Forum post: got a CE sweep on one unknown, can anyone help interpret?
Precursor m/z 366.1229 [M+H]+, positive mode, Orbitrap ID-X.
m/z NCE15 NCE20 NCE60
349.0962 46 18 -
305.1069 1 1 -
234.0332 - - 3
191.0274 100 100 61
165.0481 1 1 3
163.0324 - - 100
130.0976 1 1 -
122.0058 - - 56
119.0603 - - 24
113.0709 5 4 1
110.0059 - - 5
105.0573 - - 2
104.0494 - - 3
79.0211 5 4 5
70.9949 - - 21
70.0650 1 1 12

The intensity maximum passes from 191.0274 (C9H7N2OS+) at low energy to 163.0324 (C8H7N2S+) at high energy.
1. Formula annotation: C15H19N5O4S
2. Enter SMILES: c1ccn(-c2nc(C)c(C(=O)NC(CCCNC(N)=O)C(=O)O)s2)c1
3. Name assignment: EiM08-09953
